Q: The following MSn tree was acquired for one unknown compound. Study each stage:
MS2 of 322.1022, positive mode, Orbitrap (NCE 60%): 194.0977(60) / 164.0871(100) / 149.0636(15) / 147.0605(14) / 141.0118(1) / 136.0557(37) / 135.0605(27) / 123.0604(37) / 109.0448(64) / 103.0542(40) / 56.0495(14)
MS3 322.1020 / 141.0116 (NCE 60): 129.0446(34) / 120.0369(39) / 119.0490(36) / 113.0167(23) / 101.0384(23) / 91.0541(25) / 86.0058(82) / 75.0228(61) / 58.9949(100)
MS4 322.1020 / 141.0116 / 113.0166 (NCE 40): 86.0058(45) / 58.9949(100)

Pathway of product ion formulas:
C15H17FN3O2S+, minus C10H12FNO gives C5H5N2OS+, minus CO gives C4H5N2S+
Which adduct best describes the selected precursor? [M+H]+
Formula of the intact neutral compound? C15H16FN3O2S
Deduced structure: C1(c2cccc(F)c2)CN(CC(=O)Nc2nccs2)CCO1
